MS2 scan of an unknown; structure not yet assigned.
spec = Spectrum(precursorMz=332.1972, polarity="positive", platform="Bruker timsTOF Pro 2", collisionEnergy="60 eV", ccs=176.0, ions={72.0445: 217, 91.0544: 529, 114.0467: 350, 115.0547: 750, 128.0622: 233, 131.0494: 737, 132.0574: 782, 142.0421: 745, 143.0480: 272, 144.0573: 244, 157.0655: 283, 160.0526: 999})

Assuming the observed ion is [M+H]+, M is 332.1972 - 1.0073 = 331.1899 Da.
10 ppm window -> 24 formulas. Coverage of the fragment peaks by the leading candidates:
C18H25N3O3 +1.0 ppm, 100%
C15H26FN3O4 -2.4 ppm, 55%
C12H26N7O2P +4.1 ppm, 53%
C11H22FN9O2 +5.7 ppm, 59%
C14H21N9O +9.1 ppm, 84%
With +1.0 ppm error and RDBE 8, C18H25N3O3 fits the fragments better than the alternatives.
Key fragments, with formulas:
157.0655 C11H9O+, loss of C7H17N3O2
144.0573 C8H6N3+, loss of C10H20O3
132.0574 C7H6N3+, loss of C11H20O3
131.0494 C9H7O+, loss of C9H19N3O2
115.0547 C9H7+, loss of C9H19N3O3
114.0467 C9H6+, loss of C9H20N3O3
91.0544 C7H7+, loss of C11H19N3O3; benzyl/tropylium
Product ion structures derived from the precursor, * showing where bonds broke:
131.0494 *Oc1ccc(C2CC2*)cc1
115.0547 *c1ccc(C2CC2*)cc1
114.0467 *c1ccc(C2CC2*)cc1
Hence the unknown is COc1ccc(C2CC2C(=O)N2CCN(C(=O)N(C)C)CC2)cc1, corresponding to C18H25N3O3.
